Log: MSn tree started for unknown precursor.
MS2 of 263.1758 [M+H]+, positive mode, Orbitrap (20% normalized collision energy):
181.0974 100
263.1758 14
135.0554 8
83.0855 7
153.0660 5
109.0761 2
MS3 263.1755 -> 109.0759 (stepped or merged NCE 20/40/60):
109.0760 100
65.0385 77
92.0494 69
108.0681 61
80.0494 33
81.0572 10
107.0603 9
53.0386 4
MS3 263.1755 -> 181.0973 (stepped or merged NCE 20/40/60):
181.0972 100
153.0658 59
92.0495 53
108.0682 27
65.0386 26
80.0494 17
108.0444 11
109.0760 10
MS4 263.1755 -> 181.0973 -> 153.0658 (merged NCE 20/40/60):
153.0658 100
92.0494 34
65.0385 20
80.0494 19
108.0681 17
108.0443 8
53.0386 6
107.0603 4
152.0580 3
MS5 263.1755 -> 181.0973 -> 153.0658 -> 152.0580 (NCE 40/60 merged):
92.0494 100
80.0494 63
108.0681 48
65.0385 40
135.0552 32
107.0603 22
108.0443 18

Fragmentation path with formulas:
C15H23N2O2+ -(C9H14O2)-> C6H9N2+
C15H23N2O2+ -(C6H10)-> C9H13N2O2+ -(C2H4)-> C7H9N2O2+ -(H)-> C7H8N2O2+
{"formula": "C15H22N2O2", "smiles": "CCOC(=O)c1ccc(NC2CCCCC2)c(N)c1", "name": "Ferrostatin-1"}
